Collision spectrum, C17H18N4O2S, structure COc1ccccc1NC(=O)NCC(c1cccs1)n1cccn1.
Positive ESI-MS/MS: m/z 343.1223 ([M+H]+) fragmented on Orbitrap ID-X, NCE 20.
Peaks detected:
M [5-30%]	152.016	69.045	220.054
S [above 30% of base peak]	126.037	124.076	275.085
